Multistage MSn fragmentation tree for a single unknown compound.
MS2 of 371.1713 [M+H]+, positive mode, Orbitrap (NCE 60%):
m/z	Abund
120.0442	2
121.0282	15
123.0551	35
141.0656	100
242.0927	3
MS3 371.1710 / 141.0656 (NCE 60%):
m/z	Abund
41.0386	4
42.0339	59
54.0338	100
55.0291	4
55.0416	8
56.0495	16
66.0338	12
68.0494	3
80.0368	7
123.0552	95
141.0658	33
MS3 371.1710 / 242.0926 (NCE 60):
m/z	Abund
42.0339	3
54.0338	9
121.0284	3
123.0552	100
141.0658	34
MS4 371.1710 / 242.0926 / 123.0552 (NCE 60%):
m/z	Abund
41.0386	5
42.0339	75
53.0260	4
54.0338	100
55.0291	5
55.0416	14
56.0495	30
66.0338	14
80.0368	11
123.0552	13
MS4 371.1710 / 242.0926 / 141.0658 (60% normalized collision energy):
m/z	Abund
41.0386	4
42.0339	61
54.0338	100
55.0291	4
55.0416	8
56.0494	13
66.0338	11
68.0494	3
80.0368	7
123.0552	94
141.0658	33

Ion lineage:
C19H23N4O4+, minus C6H11NO2 gives C13H12N3O2+, minus C7H5NO gives C6H7N2O+
{"formula": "C19H22N4O4", "smiles": "C1CC(C(=O)O)CCN1C(=O)c1ccc(NC(=O)c2cc(C)n(C)n2)cc1"}
